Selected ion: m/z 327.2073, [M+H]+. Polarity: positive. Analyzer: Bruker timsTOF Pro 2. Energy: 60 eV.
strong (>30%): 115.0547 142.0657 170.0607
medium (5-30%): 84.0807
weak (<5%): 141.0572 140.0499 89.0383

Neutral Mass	326.1994
Precursor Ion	C20H27N2O2+
Fragments	170.0607 C11H8NO+; 142.0657 C10H8N+; 141.0572 C10H7N+; 84.0807 C5H10N+
Diagnostic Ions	84.0807 = tetrahydropyridinium (piperidine type)
Formula	C20H26N2O2
Rdbe	9
Groups	amide, benzene ring, piperidine
Smiles	CC(C)COC1CCN(C(=O)c2c[nH]cc2-c2ccccc2)CC1
